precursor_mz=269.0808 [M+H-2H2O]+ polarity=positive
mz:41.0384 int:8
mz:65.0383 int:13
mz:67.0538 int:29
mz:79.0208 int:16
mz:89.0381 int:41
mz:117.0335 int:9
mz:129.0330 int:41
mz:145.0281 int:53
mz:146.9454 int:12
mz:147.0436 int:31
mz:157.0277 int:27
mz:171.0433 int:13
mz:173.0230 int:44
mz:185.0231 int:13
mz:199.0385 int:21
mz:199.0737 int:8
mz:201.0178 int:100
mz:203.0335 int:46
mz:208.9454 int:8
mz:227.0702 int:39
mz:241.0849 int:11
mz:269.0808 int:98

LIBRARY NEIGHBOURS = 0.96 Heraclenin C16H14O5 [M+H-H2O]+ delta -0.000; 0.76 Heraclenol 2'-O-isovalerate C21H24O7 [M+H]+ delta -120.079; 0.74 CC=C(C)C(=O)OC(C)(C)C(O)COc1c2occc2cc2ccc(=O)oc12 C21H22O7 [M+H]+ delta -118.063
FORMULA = C16H16O6
FRAGMENTS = 227.0702 C14H11O3+, 203.0335 C11H7O4+, 201.0178 C11H5O4+, 173.0230 C10H5O3+, 67.0538 C5H7+
RDBE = 9
CLASS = Furanocoumarins
NP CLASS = Shikimates and Phenylpropanoids > Coumarins
GROUPS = alcohol, benzene ring, furan
SMILES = CC(C)(O)C(O)COc1c2occc2cc2ccc(=O)oc12
NAME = Heraclenol
REPORTED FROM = Skimmia laureola, Rhadinothamnus rudis, Metrodorea flavida and others
INSTRUMENT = Orbitrap ID-X
COLLISION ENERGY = merged NCE 20/30/60
